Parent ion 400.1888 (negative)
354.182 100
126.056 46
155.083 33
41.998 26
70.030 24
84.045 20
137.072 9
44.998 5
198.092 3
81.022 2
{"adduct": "[M+HCOO]-", "candidate_formulas": "C19H30ClNO3 (-2.3 ppm), C20H25N3O3 (+2.8 ppm), C11H30N7O2PS (-3.8 ppm), C12H30ClN7OS (-4.3 ppm), C20H25F4N (-4.8 ppm); 22 CHNOPSFCl formulas within 5 ppm", "formula": "C20H25N3O3", "precursor_ion": "C21H26N3O5-", "groups": "amide; lactam; benzene ring", "smiles": "CC1(C(=O)NC2CC(=O)N(C3CC3c3ccccc3)C2)CCC(=O)NC1", "instrument": "Orbitrap ID-X, MSn scans merged into one pseudo-MS2", "collision_energy": "merged NCE 15/20/40/60"}
